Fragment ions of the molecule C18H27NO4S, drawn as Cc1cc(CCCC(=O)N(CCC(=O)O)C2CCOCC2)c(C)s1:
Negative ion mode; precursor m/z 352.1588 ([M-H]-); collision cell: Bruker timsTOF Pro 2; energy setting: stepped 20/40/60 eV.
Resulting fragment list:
100.0764   3
112.0775   9
142.0875   10
154.0881   4
172.0977   100
280.1373   58
352.1582   42
